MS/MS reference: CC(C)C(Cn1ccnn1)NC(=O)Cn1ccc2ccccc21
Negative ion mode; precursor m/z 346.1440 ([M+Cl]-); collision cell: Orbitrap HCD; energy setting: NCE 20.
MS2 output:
INTENSE: 310.1675 [C17H20N5O-]. MODERATE: 68.0252 [C2H2N3-]	118.0298	346.1440.
